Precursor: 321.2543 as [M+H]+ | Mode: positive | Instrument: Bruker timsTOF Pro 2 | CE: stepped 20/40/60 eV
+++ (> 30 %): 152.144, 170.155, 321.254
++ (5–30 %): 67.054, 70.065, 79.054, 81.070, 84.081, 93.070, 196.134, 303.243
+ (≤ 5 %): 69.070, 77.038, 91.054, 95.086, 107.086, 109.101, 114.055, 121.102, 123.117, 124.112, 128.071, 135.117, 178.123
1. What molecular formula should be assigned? C19H32N2O2
2. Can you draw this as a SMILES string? N1(C(=O)NCC2CC3CCC2C3)CCC(O)C(C2CCCC2)C1
